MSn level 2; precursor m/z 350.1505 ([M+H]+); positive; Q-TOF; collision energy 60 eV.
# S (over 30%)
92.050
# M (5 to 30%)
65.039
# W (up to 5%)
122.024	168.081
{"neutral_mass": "349.1426", "candidate_formulas": "C13H24F4NO3P (+0.7 ppm), C20H19N3O3 (+1.7 ppm), C15H25FNO5P (-6.3 ppm), C18H18F3N3O (+8.7 ppm), C15H17F2N7O (-8.7 ppm); 66 CHNOPSFCl formulas within 10 ppm", "formula": "C20H19N3O3", "fragments": "92.050 C6H6N+; 65.039 C5H5+", "groups": "amide, benzene ring, pyridine", "smiles": "n1cccc(COc2ccc(C(C)NC(=O)c3ccc(O)nc3)cc2)c1"}
